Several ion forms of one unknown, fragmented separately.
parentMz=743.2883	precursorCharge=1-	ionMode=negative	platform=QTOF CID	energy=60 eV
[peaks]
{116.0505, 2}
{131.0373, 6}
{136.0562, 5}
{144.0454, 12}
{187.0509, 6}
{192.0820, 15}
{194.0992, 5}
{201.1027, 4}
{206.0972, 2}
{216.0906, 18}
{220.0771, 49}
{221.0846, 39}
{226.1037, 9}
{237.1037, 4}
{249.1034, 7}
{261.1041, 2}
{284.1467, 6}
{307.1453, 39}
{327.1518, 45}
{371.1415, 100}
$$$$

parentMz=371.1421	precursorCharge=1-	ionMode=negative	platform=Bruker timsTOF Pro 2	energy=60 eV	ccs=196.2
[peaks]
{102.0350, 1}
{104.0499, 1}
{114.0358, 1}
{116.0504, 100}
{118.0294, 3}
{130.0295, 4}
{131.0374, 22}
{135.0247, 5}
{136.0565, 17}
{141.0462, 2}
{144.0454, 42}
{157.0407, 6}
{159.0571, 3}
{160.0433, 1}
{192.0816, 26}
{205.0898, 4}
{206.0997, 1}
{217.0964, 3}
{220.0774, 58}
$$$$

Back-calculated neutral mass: 372.1478 from 743.2883 as [2M-H]-; 372.1494 from 371.1421 as [M-H]-.
Formula	C20H21FN2O4
Fragments	from the [2M-H]- precursor, 371.1415 C20H20FN2O4-; 307.1453 C19H19N2O2-; 226.1037 C15H13FN-; 220.0771 C15H10NO-; 144.0454 C9H6NO-
Smiles	O=C(O)c1ccc(CNC(=O)C(c2ccccc2F)N2CCOCC2)cc1
